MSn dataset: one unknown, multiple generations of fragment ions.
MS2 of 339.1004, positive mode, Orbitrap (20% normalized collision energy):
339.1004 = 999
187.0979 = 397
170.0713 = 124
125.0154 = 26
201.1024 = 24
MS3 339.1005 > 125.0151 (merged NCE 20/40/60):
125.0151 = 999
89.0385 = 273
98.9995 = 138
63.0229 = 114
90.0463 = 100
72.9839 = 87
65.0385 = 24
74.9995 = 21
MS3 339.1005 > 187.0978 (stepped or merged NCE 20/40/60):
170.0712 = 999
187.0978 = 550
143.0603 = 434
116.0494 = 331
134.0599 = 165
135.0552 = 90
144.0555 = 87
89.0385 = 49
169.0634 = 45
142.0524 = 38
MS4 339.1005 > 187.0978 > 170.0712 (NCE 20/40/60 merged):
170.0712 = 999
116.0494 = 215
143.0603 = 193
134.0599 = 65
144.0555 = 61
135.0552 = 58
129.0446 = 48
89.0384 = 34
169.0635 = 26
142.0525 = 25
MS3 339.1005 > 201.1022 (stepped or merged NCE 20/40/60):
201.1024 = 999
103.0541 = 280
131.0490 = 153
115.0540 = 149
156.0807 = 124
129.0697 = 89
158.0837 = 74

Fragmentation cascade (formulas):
C18H16ClN4O+ -(C11H10N4O)-> C7H6Cl+
C18H16ClN4O+ -(C8H5ClO)-> C10H11N4+ -(H3N)-> C10H8N3+
{"adduct": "[M+H]+", "formula": "C18H15ClN4O", "smiles": "O=C(Cc1ccc(Cl)cc1)NCc1nccnc1-c1cccnc1"}
